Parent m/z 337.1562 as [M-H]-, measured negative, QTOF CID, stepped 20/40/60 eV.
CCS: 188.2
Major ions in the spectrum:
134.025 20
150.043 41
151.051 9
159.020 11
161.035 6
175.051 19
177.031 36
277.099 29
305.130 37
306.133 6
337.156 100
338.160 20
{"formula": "C20H22N2O3", "smiles": "COc1ccc(C(N)=O)cc1NC(=O)CC1CCCc2ccccc21", "name": "4-methoxy-3-[2-(1,2,3,4-tetrahydronaphthalen-1-yl)acetamido]benzamide"}
